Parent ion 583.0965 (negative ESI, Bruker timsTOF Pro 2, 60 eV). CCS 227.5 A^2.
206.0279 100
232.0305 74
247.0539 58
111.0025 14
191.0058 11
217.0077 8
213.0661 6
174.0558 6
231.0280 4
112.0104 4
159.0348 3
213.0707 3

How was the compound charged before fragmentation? [2M-H]-. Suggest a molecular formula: C13H12N2O4S. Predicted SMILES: COc1cccc(C(=O)NCc2nc(C(=O)O)cs2)c1.
